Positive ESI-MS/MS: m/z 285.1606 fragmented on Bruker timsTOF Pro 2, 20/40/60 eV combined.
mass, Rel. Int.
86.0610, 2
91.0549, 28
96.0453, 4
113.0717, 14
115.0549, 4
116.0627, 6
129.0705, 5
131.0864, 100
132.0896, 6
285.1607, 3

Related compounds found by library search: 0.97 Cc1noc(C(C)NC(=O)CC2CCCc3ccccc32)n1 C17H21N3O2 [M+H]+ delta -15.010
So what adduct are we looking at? [M+H]+
Determine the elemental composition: C17H20N2O2
Which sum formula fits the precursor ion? C17H21N2O2+
Identify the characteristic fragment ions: 91.0549 = benzyl/tropylium
Functional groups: amide, benzene ring
Structure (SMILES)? c1ccc2c(c1)CCCC2CC(=O)Nc1c(C)noc1C
